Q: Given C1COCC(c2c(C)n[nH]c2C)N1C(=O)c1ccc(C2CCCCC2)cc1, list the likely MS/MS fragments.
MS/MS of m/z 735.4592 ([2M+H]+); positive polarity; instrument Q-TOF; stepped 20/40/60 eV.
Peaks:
Mass;Abundance
187.1124;0.41
230.1544;0.10
272.1651;0.06
368.2340;1.00
Collision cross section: 285.2
